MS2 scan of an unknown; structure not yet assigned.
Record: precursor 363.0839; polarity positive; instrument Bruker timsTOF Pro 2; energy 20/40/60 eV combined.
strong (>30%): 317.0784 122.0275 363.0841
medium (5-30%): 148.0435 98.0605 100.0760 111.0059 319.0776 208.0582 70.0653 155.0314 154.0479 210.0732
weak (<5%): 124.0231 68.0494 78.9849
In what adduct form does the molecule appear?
[M+H]+
Molecular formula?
C11H17F3N2O6S
Can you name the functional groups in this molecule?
carboxylic acid, amide, sulfonamide, morpholine, trifluoromethyl
Suggested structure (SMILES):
CS(=O)(=O)N(CC(=O)O)CC1CN(C(=O)CC(F)(F)F)CCO1
